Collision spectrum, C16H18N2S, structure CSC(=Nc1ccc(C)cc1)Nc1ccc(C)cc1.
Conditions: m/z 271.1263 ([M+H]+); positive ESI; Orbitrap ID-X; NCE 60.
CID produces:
strong (>30%): 91.0541 [C7H7+] 106.0651 [C7H8N+] 149.0295 [C8H7NS+]
medium (5-30%): 79.0541 [C6H7+] 164.0529 [C9H10NS+]
weak (<5%): 65.0384
